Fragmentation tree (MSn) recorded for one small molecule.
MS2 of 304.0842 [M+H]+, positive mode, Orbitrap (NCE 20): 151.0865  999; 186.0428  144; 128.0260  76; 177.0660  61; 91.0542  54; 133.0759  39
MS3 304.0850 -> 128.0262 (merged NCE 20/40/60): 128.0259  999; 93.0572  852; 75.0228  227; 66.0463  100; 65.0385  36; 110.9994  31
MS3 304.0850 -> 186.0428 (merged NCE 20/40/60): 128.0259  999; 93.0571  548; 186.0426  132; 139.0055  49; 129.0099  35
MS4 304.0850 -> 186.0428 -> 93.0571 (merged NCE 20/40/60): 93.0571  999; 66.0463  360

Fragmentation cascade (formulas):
C15H15ClN3O2+ -(C9H8N2O2)-> C6H7ClN+
C15H15ClN3O2+ -(C8H6O)-> C7H9ClN3O+ -(CH2ClN2O)-> C6H7N+
Formula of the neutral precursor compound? C15H14ClN3O2. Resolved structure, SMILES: O=C(Cc1ccccc1)NNC(=O)Nc1cccc(Cl)c1.
